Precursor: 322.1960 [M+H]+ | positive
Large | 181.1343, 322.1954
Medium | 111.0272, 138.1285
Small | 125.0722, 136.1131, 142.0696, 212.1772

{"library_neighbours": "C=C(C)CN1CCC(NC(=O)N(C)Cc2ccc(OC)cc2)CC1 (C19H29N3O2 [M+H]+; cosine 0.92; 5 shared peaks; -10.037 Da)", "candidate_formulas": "C14H28FN3O2S (+0.3 ppm), C17H27N3OS (+3.9 ppm), C10H24FN9S (+8.7 ppm); 19 CHNOPSFCl formulas within 10 ppm", "formula": "C17H27N3OS", "fragments": "181.1343 C10H17N2O+, 138.1285 C9H16N+, 111.0272 C6H7S+", "name": "3-methyl-1-[1-(2-methylprop-2-en-1-yl)piperidin-4-yl]-3-[(5-methylthiophen-2-yl)methyl]urea", "smiles": "C=C(C)CN1CCC(NC(=O)N(C)Cc2ccc(C)s2)CC1", "instrument": "Bruker timsTOF Pro 2", "collision_energy": "20 eV"}
